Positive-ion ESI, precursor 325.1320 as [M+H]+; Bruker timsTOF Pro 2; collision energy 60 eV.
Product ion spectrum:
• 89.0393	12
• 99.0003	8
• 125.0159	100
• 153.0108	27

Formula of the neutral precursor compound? C16H21ClN2O3
Major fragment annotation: 153.0108 C8H6ClO+, 125.0159 C7H6Cl+, 89.0393 C7H5+
What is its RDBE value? 7
Compound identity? 1-(3-chloro-2-methylbenzoyl)-2-(methoxymethyl)-N-methylpyrrolidine-2-carboxamide
Structure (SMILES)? CNC(=O)C1(COC)CCCN1C(=O)c1cccc(Cl)c1C
